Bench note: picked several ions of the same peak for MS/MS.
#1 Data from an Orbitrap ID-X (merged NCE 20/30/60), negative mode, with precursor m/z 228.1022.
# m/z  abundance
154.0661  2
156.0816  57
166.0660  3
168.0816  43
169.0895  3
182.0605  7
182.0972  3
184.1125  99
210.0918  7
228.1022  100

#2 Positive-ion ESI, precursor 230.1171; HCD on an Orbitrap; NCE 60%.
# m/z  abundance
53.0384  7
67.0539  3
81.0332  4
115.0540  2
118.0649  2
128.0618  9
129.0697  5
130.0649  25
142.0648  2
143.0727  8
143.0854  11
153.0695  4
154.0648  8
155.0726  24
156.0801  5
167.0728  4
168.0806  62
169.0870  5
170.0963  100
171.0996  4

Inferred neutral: 229.1095 from 228.1022 as [M-H]-; 229.1098 from 230.1171 as [M+H]+
Composition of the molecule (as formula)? C14H15NO2
Note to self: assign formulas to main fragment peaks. from the [M+H]+ precursor, 170.0963 C12H12N+, 168.0806 C12H10N+, 155.0726 C11H9N+, 143.0854 C11H11+, 130.0649 C9H8N+
Predicted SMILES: O=C(O)CC1CCCc2c1[nH]c1ccccc21
Give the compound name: 2-(2,3,4,9-tetrahydro-1H-carbazol-1-yl)acetic acid
